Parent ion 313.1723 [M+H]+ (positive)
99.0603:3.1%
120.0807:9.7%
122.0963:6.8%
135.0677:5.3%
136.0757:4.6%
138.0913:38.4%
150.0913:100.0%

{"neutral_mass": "312.1649", "formula": "C16H22F2N2O2", "fragments": "150.0913 C9H12NO+; 138.0913 C8H12NO+; 120.0807 C8H10N+", "smiles": "COc1nc(C)cc(C)c1CNC(=O)C1CCC(F)(F)CC1", "name": "4,4-difluoro-N-[(2-methoxy-4,6-dimethylpyridin-3-yl)methyl]cyclohexane-1-carboxamide", "instrument": "Orbitrap ID-X", "collision_energy": "45% (normalized)"}
